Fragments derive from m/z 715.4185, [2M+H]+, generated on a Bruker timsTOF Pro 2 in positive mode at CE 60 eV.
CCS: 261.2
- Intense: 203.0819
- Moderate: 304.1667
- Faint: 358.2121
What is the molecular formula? C20H27N3O3
Suggested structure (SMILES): CN1CCC(=O)Nc2cc(C(=O)N3CCCC(OCC4CC4)C3)ccc21
